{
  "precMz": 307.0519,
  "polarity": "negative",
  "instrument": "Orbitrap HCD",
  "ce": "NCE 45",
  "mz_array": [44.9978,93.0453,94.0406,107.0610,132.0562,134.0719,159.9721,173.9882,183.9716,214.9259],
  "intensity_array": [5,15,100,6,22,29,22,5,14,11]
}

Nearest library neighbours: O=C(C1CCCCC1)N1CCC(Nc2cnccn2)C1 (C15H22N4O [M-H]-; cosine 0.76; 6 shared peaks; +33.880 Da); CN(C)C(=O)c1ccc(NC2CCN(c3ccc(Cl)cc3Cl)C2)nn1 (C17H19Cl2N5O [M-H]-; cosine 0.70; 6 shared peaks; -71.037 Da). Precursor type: [M-H]-. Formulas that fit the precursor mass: C9H19ClFO6P (0.0 ppm), C9H13FN4O5S (+0.3 ppm), C14H14Cl2N4 (-1.2 ppm), C10H9FN8OS (-4.0 ppm), C10H15ClFN4O2P (-4.4 ppm); 43 CHNOPSFCl formulas within 5 ppm. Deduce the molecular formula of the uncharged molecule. C14H14Cl2N4. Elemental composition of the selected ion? C14H13Cl2N4-. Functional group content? aniline nitrogen; benzene ring; pyrrolidine; aryl chloride. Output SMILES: C1CC(Nc2cnccn2)CN1c1ccc(Cl)c(Cl)c1.
